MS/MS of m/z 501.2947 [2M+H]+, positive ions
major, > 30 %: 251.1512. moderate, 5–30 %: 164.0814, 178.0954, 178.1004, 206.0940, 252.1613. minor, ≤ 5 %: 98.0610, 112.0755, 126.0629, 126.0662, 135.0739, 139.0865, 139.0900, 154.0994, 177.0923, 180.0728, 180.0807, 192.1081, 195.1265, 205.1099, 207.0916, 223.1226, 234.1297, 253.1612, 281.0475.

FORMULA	C12H18N4O2
FRAGMENTS	251.1512 C12H19N4O2+; 206.0940 C10H12N3O2+; 205.1099 C10H13N4O+; 164.0814 C8H10N3O+; 126.0662 C5H8N3O+
SMILES	CCOc1cncc(NC2CCC(=O)N(C)C2)n1
INSTRUMENT	Bruker timsTOF Pro 2
COLLISION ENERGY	stepped 20/40/60 eV
CCS	208.4
